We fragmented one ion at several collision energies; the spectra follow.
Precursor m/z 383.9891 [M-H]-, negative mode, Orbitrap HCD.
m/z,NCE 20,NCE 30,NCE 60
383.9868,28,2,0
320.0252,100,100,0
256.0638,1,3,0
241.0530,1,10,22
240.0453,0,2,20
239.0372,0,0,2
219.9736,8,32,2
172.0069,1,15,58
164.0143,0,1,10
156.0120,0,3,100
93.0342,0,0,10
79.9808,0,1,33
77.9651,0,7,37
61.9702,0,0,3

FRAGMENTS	156.0120 C6H6NO2S-, 79.9808 H2NO2S-, 77.9651 NO2S-
FORMULA	C14H12ClN3O4S2
SMILES	NS(=O)(=O)c1ccc(S(=O)(=O)Nc2cccc3c(Cl)c[nH]c23)cc1
NAME	Indisulam
